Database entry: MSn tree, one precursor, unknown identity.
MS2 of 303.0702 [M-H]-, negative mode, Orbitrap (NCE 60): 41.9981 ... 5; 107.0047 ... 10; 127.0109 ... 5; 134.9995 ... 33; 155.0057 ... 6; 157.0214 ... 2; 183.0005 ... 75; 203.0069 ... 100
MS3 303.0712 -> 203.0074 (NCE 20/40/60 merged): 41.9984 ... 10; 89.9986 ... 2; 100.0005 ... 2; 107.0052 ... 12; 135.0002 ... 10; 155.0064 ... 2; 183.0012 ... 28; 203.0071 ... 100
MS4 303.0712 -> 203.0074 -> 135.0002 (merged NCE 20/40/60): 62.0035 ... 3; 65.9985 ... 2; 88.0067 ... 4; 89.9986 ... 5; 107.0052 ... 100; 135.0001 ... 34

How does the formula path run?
C11H10F3N4O3- -(C4H8N2O)-> C7H2F3N2O2-
formula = C11H11F3N4O3
smiles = O=C1CN(C(=O)Nc2cc(C(F)(F)F)c[nH]c2=O)CCN1
